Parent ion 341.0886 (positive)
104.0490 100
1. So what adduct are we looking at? [M+H]+
2. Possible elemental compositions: C17H16N4S2 (-0.9 ppm), C11H21ClF3O4P (-1.4 ppm), C18H22Cl2S (-1.8 ppm), C12H21Cl2F3O3 (-1.9 ppm), C19H17ClN2S (+3.6 ppm); 47 CHNOPSFCl formulas within 5 ppm
3. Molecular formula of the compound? C17H16N4S2
4. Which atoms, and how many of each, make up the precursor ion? C17H17N4S2+
5. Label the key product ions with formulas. 104.0490 C7H6N+
6. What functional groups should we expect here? thioether, benzene ring
7. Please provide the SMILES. CN(C)N=C1SC(=Nc2ccccc2)C(=Nc2ccccc2)S1
8. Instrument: Orbitrap ID-X
9. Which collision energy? 20% (normalized)
